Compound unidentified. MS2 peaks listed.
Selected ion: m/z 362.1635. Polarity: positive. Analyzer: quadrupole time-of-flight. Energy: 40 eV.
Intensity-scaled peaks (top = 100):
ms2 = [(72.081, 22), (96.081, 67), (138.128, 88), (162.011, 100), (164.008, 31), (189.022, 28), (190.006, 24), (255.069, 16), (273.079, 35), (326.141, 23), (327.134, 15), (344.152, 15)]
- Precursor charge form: [M+H]+
- Neutral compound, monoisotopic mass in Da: 361.1557
- Precursor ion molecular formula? C19H25ClN3O2+
- Determine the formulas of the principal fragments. 326.141 C19H21ClN3+; 273.079 C15H14ClN2O+; 190.006 C10H5ClNO+; 189.022 C10H6ClN2+; 162.011 C9H5ClN+; 138.128 C9H16N+; 96.081 C6H10N+; 72.081 C4H10N+
- Assignment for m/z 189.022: C10H6ClN2+
- What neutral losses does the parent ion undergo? H4O2 (two waters) to 326.141
- What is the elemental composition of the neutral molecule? C19H24ClN3O2
- What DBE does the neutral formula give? 9
- Functional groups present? amide; alcohol; tertiary amine; benzene ring; pyridine; piperidine; aryl chloride
- Annotated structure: CC(C)N1CCC(O)(CNC(=O)c2ccc3ccc(Cl)cc3n2)CC1
